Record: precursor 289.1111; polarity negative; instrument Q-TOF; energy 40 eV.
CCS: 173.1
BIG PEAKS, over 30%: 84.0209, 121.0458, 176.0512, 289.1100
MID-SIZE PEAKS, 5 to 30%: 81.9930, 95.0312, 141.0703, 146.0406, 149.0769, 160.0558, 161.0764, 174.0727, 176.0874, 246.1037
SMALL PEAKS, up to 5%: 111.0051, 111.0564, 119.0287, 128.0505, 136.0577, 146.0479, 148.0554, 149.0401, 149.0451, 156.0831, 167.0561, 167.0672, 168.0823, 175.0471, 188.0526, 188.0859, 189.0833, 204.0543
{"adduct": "[M-H]-", "formula": "C14H15FN4O2", "groups": "amide, benzene ring, pyrrolidine, aryl fluoride", "smiles": "CC1CC(c2ccc(F)cc2)CN1C(=O)c1nc(=O)[nH][nH]1"}
